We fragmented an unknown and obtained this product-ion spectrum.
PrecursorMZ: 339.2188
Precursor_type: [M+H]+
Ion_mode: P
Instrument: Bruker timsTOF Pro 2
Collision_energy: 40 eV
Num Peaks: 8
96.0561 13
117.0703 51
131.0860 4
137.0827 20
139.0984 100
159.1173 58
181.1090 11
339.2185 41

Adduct [M+H]+ -> M = 339.2188 - 1.0073 = 338.2115 Da
Got 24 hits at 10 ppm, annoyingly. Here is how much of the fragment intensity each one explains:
C17H27FN4O2 -0.8 ppm, 100%
C20H26N4O +2.5 ppm, 100%
C13H23FN10 +7.1 ppm, 96%
C17H30N4OS -7.4 ppm, 100%
Rather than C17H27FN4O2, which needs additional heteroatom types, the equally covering C20H26N4O is selected (+2.5 ppm, RDBE 10).
Assign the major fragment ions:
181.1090 C8H13N4O+, loss of C12H14
159.1173 C12H15+, loss of C8H12N4O
139.0984 C6H11N4+, loss of C14H16O
137.0827 C6H9N4+, loss of C14H18O
131.0860 C10H11+, loss of C10H16N4O
117.0703 C9H9+, loss of C11H18N4O
96.0561 C4H6N3+, loss of C16H21NO
Which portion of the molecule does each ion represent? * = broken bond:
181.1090 *CC(=O)N1CCn2c(C)nnc2C1
159.1173 *C1CCC(C)(C)c2ccccc21
139.0984 *N1CCn2c(C)nnc2C1
137.0827 *N1CCn2c(C)nnc2C1
Structure: Cc1nnc2n1CCN(C(=O)CC1CCC(C)(C)c3ccccc31)C2 (C20H26N4O).
